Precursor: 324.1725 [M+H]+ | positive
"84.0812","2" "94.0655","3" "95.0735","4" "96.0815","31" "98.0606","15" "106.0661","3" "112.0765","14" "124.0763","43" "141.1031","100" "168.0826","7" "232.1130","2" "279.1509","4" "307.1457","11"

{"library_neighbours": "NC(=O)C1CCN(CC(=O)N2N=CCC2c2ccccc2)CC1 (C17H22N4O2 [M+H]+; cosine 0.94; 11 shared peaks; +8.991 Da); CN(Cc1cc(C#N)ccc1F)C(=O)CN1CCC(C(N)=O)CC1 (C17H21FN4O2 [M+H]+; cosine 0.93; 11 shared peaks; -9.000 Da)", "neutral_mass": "323.1645", "formula": "C16H22FN3O3", "smiles": "Fc1cccc(OCCNC(=O)CN2CCC(C(N)=O)CC2)c1", "instrument": "Bruker timsTOF Pro 2", "collision_energy": "40 eV", "ccs": "177.2"}
